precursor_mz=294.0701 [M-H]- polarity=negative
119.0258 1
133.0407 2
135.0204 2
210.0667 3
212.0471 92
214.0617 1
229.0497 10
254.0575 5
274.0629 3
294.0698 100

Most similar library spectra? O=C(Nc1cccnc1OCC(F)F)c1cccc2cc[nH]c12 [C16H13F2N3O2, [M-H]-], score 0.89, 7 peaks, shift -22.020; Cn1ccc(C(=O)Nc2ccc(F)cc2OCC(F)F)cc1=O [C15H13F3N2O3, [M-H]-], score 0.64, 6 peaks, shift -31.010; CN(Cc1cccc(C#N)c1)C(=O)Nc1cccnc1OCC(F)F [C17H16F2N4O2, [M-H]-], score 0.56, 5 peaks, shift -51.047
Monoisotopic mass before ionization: 295.0768
Elemental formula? C13H11F2N3O3
What's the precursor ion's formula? C13H10F2N3O3-
Proposed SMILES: O=C(Nc1cccnc1OCC(F)F)c1ncccc1O
Instrument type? Bruker timsTOF Pro 2
Which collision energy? 20 eV
CCS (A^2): 160.5
